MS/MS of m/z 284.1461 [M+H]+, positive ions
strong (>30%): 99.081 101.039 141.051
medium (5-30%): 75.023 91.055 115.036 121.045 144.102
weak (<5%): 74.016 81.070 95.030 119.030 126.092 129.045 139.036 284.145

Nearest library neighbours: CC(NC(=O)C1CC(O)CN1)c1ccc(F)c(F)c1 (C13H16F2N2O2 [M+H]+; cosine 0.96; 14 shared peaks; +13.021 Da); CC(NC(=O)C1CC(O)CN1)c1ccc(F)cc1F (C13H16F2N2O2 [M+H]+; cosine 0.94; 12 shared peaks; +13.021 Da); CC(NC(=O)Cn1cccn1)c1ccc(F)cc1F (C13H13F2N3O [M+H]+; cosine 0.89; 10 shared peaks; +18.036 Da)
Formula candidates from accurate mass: C15H19F2NO2 (+1.5 ppm), C12H26ClNO2S (+5.5 ppm), C8H22N5O4P (-7.5 ppm), C10H22FN3O3S (+7.9 ppm), C9H22ClN5O3 (-8.1 ppm); 17 CHNOPSFCl formulas within 10 ppm
What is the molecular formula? C15H19F2NO2
List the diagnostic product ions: 91.055 = benzyl/tropylium
Which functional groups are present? amide; benzene ring; aryl fluoride
Molecular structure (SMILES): C1(C)CC(C)C(C(=O)NC(C)c2ccc(F)c(F)c2)O1
Instrument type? Bruker timsTOF Pro 2
CE: stepped 20/40/60 eV
Collision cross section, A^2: 236.7
